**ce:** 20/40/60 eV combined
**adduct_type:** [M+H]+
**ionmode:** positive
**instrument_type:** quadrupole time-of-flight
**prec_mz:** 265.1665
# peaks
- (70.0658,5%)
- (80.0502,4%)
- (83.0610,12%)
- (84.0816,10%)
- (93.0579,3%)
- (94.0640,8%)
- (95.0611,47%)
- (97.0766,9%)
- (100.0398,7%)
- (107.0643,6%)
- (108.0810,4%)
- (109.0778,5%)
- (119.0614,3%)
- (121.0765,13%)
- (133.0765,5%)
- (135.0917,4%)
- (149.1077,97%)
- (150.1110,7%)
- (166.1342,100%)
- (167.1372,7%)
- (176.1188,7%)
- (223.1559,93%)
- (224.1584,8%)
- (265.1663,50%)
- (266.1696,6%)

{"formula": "C13H20N4O2", "fragments": "223.1559 C11H19N4O+, 166.1342 C9H16N3+, 149.1077 C9H13N2+, 121.0765 C7H9N2+, 95.0611 C5H7N2+", "neutral_losses": "C2H2O (ketene) to 223.1559", "smiles": "CC(=O)NCC(=O)N1CCCCC1c1ccnn1C"}
